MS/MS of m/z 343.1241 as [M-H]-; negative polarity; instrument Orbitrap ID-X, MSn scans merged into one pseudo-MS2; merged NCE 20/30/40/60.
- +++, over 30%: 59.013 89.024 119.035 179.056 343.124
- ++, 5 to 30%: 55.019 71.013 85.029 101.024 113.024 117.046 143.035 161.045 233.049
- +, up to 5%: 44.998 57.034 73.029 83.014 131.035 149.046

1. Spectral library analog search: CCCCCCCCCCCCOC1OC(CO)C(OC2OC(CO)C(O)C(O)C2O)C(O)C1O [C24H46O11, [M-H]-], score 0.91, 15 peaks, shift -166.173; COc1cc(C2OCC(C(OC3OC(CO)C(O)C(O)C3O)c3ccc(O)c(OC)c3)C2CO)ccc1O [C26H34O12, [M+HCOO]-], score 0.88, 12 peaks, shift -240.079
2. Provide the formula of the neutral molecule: C17H20N4O2S
3. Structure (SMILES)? NC(=O)c1nc(Nc2ccccc2)sc1NC(=O)C1CCCCC1
